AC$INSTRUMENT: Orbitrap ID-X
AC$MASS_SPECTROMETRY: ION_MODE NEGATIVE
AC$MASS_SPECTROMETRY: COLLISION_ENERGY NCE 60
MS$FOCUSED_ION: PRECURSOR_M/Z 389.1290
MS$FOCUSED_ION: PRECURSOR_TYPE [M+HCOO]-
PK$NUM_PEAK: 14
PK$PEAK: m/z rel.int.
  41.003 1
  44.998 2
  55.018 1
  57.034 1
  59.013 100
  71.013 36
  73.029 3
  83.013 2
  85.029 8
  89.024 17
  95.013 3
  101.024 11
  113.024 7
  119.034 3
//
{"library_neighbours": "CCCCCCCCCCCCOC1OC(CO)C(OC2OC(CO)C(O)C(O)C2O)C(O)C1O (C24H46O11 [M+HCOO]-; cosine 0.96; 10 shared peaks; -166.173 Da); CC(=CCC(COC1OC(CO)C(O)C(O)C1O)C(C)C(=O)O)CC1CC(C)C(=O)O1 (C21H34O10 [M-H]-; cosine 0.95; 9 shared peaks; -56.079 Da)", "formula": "C12H24O11", "diagnostic_ions": "113.024 = hexuronic-acid or hexose ring fragment; 59.013 = acetate or sugar cross-ring ion", "class": "Lipids and lipid-like molecules > Fatty Acyls > Fatty acyl glycosides", "np_class": "Carbohydrates; Saccharides", "smiles": "C(O)C(O)C(O)C(OC1OC(CO)C(O)C(O)C1O)C(O)CO", "reported_from": "Helianthus annuus"}
